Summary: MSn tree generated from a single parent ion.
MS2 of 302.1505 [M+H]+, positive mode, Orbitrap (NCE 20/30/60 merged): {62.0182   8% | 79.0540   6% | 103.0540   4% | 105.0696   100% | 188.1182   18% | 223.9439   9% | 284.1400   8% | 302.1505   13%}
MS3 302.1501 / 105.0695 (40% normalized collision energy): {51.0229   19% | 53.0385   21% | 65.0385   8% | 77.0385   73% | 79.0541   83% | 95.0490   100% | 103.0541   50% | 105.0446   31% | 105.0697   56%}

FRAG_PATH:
C16H20N3O3+, minus C8H11N3O3 gives C8H9+
Formula: C16H19N3O3
Smiles: Cc1ccccc1Cn1ccc(NC(=O)CCCC(=O)O)n1
